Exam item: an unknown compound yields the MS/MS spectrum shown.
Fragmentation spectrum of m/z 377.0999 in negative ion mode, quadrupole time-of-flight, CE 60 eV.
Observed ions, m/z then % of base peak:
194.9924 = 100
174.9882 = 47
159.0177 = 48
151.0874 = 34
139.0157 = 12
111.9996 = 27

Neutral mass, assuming [M-H]-: 377.0999 + 1.0073 = 378.1072 Da.
Elemental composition C15H18ClF3N4O2 (+0.4 ppm, RDBE 7), picked from 148 formulas within 10 ppm.
Main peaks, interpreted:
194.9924 C6H3ClF3N2-, loss of C9H14N2O2
174.9882 C6H2ClF2N2-, loss of C9H15FN2O2
159.0177 C6H2F3N2-, loss of C9H15ClN2O2
151.0874 C8H11N2O-, loss of C7H6ClF3N2O
Note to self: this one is NC(=O)C1CCCCN1C(=O)CCNc1ncc(C(F)(F)F)cc1Cl, C15H18ClF3N4O2.
Mirror-image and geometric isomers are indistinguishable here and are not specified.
